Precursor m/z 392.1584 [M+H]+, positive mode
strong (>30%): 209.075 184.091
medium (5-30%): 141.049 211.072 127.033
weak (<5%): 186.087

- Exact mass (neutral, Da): 391.1501
- Candidate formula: C18H25N5OS2
- Identify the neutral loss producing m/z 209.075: C8H13N3S
- Putative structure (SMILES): CCC1CCc2nc(NC(=O)N3CCCN(c4nccs4)CC3)sc2C1
- MS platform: Bruker timsTOF Pro 2
- Energy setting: 40 eV
- CCS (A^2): 190.8
